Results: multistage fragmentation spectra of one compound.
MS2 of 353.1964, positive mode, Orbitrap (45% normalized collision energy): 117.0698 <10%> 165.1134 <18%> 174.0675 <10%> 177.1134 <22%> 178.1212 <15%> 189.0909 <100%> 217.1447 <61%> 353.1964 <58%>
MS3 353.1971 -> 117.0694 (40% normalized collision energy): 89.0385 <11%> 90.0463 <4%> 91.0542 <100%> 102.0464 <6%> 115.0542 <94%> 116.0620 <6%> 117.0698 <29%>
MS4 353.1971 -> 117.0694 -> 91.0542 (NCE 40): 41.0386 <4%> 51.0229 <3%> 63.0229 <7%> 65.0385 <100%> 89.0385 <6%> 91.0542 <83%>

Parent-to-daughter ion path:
C20H25N4O2+ -(C11H16N4O2)-> C9H9+ -(C2H2)-> C7H7+
Adduct:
[M+H]+
What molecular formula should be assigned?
C20H24N4O2
Any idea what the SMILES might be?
c1nc(N2CCCC2)cc(N2CCCC2c2ccc3c(c2)OCCO3)n1
